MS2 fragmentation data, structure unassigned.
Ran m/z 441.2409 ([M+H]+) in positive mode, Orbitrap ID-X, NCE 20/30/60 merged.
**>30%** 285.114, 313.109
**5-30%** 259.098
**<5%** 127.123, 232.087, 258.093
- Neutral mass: 440.2325
- Precursor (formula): C26H29N6O+
- What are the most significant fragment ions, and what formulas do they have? 313.109 C19H13N4O+; 285.114 C18H13N4+
- Write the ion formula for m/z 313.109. C19H13N4O+
- Neutral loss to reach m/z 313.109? C7H16N2
- State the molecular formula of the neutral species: C26H28N6O
- Rings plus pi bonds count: 16
- Name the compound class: Organoheterocyclic compounds > Benzopyrazoles > Indazoles
- Which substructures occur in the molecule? tertiary amine, benzene ring, indole, piperazine, pyrazole
- Name: nemiralisib
- What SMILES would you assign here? CC(C)N1CCN(Cc2cnc(-c3cc(-c4cccc5[nH]ccc45)cc4[nH]ncc34)o2)CC1
